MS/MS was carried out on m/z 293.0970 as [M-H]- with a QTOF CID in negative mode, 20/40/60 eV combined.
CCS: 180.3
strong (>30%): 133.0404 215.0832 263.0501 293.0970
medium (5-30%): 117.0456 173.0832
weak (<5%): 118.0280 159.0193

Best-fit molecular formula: C14H18N2O3S
Elucidated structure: CC1CC1C(=O)Nc1ccc(C(=O)N=S(C)(C)=O)cc1
